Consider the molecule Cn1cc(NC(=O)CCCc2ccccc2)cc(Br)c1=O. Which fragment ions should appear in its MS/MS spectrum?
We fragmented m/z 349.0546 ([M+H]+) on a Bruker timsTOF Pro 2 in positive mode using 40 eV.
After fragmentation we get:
91.0549 5
124.0638 12
129.0701 2
147.0806 2
187.9584 5
202.9817 100
203.9768 10
349.0551 12
